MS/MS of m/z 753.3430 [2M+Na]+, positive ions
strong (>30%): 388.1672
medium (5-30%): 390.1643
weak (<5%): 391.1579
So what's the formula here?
C18H27N3O3S
What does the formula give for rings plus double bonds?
7
Instrument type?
Bruker timsTOF Pro 2
Energy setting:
40 eV
Collision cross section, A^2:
273.1
